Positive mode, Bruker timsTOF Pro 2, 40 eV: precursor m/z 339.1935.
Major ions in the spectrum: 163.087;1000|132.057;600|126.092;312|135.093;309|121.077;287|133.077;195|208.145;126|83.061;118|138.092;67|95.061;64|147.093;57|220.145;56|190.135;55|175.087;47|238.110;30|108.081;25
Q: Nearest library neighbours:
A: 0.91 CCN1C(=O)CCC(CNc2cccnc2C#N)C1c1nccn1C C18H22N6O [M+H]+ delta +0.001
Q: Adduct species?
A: [M+H]+
Q: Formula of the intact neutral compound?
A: C18H22N6O
Q: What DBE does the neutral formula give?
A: 11
Q: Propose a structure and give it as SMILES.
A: c1cn(C)c(C2C(CNc3ccnc(C#N)c3)CCC(=O)N2CC)n1
Q: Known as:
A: 4-({[(2S,3R)-1-ethyl-2-(1-methyl-1H-imidazol-2-yl)-6-oxopiperidin-3-yl]methyl}amino)pyridine-2-carbonitrile
